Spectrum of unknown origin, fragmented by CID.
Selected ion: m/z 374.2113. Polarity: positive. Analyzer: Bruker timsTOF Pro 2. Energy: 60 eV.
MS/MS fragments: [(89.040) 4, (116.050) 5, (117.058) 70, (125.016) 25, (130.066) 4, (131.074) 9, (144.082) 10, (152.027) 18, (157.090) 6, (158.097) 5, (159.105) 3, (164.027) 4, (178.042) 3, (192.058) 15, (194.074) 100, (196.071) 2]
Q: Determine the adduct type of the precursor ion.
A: [M+H]+
Q: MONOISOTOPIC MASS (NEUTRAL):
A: 373.2033
Q: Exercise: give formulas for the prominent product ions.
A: 194.074 C11H13ClN+, 192.058 C11H11ClN+, 157.090 C11H11N+, 152.027 C8H7ClN+, 144.082 C10H10N+, 131.074 C9H9N+, 125.016 C7H6Cl+, 117.058 C8H7N+
Q: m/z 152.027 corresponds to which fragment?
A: C8H7ClN+
Q: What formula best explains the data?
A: C20H28ClN5
Q: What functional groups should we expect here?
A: secondary amine, aniline nitrogen, benzene ring, pyrrolidine, aryl chloride
Q: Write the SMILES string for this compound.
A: CC(C)c1nc2n(n1)CC(NCc1c(Cl)cccc1N1CCCC1)CC2
